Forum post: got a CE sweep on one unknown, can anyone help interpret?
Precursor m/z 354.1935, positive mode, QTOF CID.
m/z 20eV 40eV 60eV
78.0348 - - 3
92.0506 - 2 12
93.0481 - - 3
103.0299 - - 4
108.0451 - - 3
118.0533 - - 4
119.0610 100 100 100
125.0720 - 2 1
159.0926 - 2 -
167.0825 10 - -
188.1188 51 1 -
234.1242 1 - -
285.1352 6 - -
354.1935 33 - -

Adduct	[M+H]+
Formula	C19H23N5O2
Name	N-{[4-({1-[(5-cyano-1-methyl-1H-pyrrol-3-yl)methyl]pyrrolidin-3-yl}oxy)pyridin-2-yl]methyl}acetamide
Smiles	CC(=O)NCc1cc(OC2CCN(Cc3cc(C#N)n(C)c3)C2)ccn1
